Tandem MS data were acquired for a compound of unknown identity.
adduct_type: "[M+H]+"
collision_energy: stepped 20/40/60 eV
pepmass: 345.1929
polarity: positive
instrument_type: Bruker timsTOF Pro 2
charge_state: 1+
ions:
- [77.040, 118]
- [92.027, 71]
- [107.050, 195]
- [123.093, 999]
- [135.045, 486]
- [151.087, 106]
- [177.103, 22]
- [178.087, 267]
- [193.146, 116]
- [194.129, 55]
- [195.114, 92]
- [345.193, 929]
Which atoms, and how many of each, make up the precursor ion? C18H25N4O3+. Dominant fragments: 178.087 C10H12NO2+; 135.045 C8H7O2+; 123.093 C7H11N2+; 107.050 C7H7O+; 77.040 C6H5+. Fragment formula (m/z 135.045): C8H7O2+. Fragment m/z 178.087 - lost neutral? C8H13N3O. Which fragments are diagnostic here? 135.045 = methylenedioxybenzyl or methoxybenzoyl; 77.040 = phenyl. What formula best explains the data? C18H24N4O3. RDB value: 9. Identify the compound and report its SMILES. COc1cccc(C(=O)NCCNC(=O)Cc2c(C)nn(C)c2C)c1.
